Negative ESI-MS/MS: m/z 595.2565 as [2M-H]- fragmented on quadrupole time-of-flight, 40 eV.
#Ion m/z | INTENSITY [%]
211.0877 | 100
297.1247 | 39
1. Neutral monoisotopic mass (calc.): 298.1317
2. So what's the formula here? C17H18N2O3
3. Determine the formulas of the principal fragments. 297.1247 C17H17N2O3-, 211.0877 C13H11N2O-
4. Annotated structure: CC(CN(C(=O)c1ccc2ncccc2c1)C1CC1)C(=O)O
